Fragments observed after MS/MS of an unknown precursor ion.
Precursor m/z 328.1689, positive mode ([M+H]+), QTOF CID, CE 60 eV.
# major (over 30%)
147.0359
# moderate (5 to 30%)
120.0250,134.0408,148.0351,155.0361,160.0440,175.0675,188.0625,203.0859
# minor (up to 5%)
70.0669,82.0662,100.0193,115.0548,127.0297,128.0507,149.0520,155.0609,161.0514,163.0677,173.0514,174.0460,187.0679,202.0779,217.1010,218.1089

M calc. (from [M+H]+): 328.1689 - 1.0073 = 327.1616 Da
The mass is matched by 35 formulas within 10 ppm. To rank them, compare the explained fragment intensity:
C15H25N3O3S -0.1 ppm, 93%
C16H18FN7 +2.6 ppm, 92%
C13H22FN7S -7.7 ppm, 83%
Coverage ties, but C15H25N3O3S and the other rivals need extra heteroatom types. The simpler C16H18FN7 is right (+2.6 ppm; RDBE 11).
Product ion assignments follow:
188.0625 C10H7FN3+, loss of C6H12N4
175.0675 C10H8FN2+, loss of C6H11N5
160.0440 C9H5FN2+, loss of C7H14N5
149.0520 C8H6FN2+, loss of C8H13N5
147.0359 C8H4FN2+, loss of C8H15N5
134.0408 C8H5FN+, loss of C8H14N6
120.0250 C7H3FN+, loss of C9H16N6
Likely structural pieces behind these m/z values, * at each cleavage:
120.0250 *c1ccc(C#N)cc1F
The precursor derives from 4-{4-[(1-cyclopropyl-1H-1,2,3,4-tetrazol-5-yl)methyl]piperazin-1-yl}-3-fluorobenzonitrile (C16H18FN7), SMILES N#Cc1ccc(N2CCN(Cc3nnnn3C3CC3)CC2)c(F)c1.
